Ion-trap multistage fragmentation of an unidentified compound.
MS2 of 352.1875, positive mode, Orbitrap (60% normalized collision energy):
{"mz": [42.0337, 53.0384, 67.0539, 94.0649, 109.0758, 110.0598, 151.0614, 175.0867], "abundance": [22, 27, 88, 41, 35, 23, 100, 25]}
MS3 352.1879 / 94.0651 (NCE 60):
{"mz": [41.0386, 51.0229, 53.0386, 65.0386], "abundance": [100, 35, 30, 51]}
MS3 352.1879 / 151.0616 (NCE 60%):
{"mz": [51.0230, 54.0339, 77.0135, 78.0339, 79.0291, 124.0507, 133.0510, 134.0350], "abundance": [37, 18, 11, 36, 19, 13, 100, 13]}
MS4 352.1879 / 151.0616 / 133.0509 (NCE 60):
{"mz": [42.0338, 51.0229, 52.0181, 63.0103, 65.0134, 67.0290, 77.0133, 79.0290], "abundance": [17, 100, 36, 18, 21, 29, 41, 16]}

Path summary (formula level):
C18H22N7O+, minus C12H14N6O gives C6H8N+
Adduct	[M+H]+
Formula	C18H21N7O
Smiles	Cc1ccc(NC(=O)C2CCCN(c3ncnc4c3cnn4C)C2)nc1
